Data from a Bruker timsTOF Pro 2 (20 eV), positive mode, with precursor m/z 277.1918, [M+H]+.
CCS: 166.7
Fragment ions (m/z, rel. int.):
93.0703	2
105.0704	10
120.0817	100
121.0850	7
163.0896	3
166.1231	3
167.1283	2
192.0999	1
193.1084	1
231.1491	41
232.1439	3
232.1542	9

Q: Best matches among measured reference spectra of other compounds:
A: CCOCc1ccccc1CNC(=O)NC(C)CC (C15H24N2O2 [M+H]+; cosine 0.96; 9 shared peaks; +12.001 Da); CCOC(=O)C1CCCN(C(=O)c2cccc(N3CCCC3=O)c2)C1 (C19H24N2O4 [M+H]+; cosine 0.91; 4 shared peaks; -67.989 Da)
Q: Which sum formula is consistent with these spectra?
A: C16H24N2O2
Q: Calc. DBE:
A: 6
Q: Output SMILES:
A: C1CCCC1NC(=O)NCc1ccccc1COCC
